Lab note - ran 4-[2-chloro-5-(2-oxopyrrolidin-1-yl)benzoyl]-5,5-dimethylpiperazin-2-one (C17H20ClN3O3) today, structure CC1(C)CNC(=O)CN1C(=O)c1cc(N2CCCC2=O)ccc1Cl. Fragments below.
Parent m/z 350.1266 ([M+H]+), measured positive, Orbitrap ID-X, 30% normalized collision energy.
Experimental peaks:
55.0540 5
72.0805 50
222.0316 100
251.0582 3
279.0535 5
